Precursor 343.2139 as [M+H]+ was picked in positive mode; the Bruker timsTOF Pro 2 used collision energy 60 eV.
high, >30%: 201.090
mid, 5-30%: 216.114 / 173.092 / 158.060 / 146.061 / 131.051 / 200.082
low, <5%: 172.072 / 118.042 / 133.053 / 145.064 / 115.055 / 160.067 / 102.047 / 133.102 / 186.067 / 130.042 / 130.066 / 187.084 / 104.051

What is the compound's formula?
C19H26N4O2
Structural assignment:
c1ccc(-c2cc(N(C)CC(=O)N3CCCCCC3)n[nH]2)c(OC)c1
